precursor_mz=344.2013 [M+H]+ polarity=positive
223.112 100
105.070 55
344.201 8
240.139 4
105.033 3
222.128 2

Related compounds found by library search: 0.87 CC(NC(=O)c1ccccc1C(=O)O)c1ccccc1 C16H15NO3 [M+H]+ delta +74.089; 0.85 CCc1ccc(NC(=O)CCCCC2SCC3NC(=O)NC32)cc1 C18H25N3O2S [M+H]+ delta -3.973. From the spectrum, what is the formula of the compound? C24H25NO. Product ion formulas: 240.139 C16H18NO+, 223.112 C16H15O+, 105.070 C8H9+, 105.033 C7H5O+. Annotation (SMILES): c1(C(O)(c2ccccc2)C2CCN2C(C)c2ccccc2)ccccc1. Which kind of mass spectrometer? Orbitrap ID-X. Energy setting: NCE 20.
